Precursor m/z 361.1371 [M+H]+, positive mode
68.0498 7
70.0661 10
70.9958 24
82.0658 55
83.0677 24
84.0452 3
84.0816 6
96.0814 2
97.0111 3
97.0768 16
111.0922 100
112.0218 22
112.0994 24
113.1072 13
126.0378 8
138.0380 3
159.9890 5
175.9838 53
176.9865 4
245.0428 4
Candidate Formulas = C14H16N8O4 (+1.0 ppm), C14H24N4O3S2 (+2.3 ppm), C12H21FN8S2 (-4.6 ppm), C24H18F2O (-7.6 ppm); 96 CHNOPSFCl formulas within 10 ppm
Formula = C14H24N4O3S2
Precursor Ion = C14H25N4O3S2+
Fragments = 175.9838 C5H6NO2S2+, 112.0218 C5H6NS+, 111.0922 C6H11N2+, 97.0768 C5H9N2+, 82.0658 C5H8N+
Smiles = CCNC(=O)CN1CCCN(S(=O)(=O)c2sc(C)nc2C)CC1
Name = 2-{4-[(2,4-dimethyl-1,3-thiazol-5-yl)sulfonyl]-1,4-diazepan-1-yl}-N-ethylacetamide
Instrument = Bruker timsTOF Pro 2
Collision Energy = 60 eV
Ccs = 185.4
